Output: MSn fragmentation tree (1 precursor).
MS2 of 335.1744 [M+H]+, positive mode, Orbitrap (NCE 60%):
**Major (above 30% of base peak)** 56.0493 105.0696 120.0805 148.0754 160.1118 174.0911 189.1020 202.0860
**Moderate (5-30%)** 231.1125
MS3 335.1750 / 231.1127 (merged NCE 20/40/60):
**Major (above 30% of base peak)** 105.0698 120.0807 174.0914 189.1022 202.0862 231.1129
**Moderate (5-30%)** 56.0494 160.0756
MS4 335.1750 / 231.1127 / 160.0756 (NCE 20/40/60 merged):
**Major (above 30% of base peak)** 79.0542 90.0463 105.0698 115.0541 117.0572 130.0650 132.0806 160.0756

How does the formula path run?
C21H23N2O2+, minus C8H8 gives C13H15N2O2+, minus C3H5NO gives C10H10NO+
Question: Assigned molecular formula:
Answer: C21H22N2O2
Question: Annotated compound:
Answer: 3-(3,4-dihydroisoquinolin-2(1H)-yl)-1-(3,4-dimethylphenyl)pyrrolidine-2,5-dione
Question: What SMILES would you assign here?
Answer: Cc1ccc(N2C(=O)CC(N3CCc4ccccc4C3)C2=O)cc1C
